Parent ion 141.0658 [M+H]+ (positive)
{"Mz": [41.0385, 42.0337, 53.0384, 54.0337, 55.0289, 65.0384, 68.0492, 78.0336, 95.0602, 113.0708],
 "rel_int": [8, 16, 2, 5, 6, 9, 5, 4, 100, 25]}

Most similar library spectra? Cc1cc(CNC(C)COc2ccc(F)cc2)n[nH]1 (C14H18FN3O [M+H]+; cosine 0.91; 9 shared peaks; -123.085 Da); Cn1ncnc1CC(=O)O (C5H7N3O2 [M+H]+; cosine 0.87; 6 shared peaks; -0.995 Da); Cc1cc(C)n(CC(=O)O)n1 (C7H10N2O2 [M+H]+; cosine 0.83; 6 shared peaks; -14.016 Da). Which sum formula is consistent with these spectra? C6H8N2O2. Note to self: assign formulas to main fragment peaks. 113.0708 C5H9N2O+, 95.0602 C5H7N2+, 78.0336 C5H4N+. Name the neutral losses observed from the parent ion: CO (carbon monoxide) to 113.0708; CH2O2 (formic acid (or H2O + CO)) to 95.0602. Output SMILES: Cc1cc(CC(=O)O)n[nH]1. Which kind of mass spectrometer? Orbitrap ID-X. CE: NCE 60.
